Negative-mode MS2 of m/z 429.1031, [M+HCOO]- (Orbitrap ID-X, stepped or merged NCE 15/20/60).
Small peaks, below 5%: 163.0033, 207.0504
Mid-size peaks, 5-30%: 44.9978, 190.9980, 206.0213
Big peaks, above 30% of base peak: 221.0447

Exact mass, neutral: 384.1056
Possible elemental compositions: C9H23F2N4O6PS (+1.3 ppm), C17H20O10 (-2.0 ppm), C21H21ClN2OS (-3.7 ppm), C21H20O5S (+4.6 ppm); 79 CHNOPSFCl formulas within 5 ppm
Identify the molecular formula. C17H20O10
Top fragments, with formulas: 221.0447 C11H9O5-, 206.0213 C10H6O5-, 44.9978 CHO2-
Biosynthetic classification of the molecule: Shikimates and Phenylpropanoids / Coumarins / Simple coumarins
SMILES: COc1cc2ccc(=O)oc2c(OC)c1OC1OC(CO)C(O)C(O)C1O
Name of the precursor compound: Calycanthoside
